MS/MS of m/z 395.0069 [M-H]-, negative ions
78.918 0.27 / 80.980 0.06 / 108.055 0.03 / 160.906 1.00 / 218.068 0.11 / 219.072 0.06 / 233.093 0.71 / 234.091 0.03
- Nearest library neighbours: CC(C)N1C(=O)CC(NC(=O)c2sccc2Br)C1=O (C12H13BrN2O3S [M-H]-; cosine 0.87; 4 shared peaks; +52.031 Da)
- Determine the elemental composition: C16H17BrN2O3S
- Give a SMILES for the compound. O(C)c1cccc(CNC(=O)C(C)NC(=O)c2ccc(Br)s2)c1
- MS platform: Bruker timsTOF Pro 2
- Energy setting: 40 eV
- CCS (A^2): 181.6
